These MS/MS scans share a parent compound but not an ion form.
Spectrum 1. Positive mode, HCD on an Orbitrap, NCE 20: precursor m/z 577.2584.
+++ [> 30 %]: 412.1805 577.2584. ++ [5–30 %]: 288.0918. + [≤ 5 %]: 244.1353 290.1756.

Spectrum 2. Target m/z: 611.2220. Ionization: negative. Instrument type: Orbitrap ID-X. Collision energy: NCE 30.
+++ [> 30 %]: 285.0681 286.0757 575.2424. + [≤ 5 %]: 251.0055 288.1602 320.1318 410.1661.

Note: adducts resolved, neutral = 576.2511 from 577.2584 as [M+H]+; 576.2526 from 611.2220 as [M+Cl]-.
FORMULA	C30H36N6O4S
FRAGMENTS	from the [M+Cl]- precursor, 575.2424 C30H35N6O4S-; 288.1602 C17H22NO3-
SMILES	n1c(Cc2nnc(SCCCCCCCC(=O)Nc3cccc(C(=O)OCC)c3)n2C)c2ccccc2c(=O)n1C
NAME	IL-15-IN-1
